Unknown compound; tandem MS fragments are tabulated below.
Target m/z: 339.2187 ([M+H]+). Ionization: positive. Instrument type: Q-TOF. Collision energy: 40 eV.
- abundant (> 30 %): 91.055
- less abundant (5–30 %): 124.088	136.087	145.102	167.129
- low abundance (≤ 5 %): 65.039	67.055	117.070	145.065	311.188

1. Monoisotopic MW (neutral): 338.2107
2. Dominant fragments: 167.129 C8H15N4+; 145.102 C11H13+; 136.087 C7H10N3+; 124.088 C6H10N3+; 91.055 C7H7+
3. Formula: C20H26N4O
4. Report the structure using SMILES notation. c1cccc(CC2(C(=O)N(C)Cc3nnc(C4CC4)n3C)CCC2)c1
